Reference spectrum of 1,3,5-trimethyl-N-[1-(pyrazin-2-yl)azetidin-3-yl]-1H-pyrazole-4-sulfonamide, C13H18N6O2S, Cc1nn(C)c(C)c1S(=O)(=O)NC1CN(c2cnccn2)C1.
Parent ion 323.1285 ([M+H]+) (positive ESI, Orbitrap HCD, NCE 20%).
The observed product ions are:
[
105.033 37
105.069 96
108.055 30
134.071 35
173.038 128
213.044 111
216.080 23
225.053 52
323.127 1000
]
